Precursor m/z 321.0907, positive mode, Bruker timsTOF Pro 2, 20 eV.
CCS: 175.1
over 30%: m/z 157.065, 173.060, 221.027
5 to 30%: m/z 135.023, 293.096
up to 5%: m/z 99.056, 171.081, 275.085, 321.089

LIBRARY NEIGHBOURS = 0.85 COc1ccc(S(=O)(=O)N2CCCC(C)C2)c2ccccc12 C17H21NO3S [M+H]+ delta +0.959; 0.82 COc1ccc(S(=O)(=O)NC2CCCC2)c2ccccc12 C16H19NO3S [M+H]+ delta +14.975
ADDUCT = [M+H]+
CANDIDATE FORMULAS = C15H16N2O4S (+1.1 ppm), C11H23F2O2PS2 (-3.4 ppm), C11H20F3O3PS (+3.6 ppm), C18H15F3S (-3.9 ppm), C11H16N2O9 (-6.7 ppm); 78 CHNOPSFCl formulas within 10 ppm
FORMULA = C15H16N2O4S
FRAGMENTS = 293.096 C14H17N2O3S+, 221.027 C11H9O3S+, 157.065 C11H9O+
SMILES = C1C(=O)NCCN1S(=O)(=O)c1ccc(OC)c2ccccc12
